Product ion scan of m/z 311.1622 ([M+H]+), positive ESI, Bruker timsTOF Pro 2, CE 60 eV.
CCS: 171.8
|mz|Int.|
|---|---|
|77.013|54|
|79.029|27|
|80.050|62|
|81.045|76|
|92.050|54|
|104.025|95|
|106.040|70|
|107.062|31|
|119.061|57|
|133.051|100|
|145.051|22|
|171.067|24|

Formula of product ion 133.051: C6H5N4+
Identify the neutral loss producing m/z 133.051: C10H14N2O
So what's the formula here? C16H18N6O
Note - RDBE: 11
Key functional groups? aniline nitrogen, nitrile, pyrazole
Q: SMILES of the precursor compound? N#Cc1cncc(NC2CCOC2c2cnn(CC3CC3)c2)n1
